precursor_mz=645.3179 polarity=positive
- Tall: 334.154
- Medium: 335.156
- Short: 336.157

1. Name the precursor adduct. [2M+Na]+
2. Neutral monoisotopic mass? 311.1634
3. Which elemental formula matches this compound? C18H21N3O2
4. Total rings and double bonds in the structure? 10
5. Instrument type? Bruker timsTOF Pro 2
6. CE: stepped 20/40/60 eV
7. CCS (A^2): 252.1
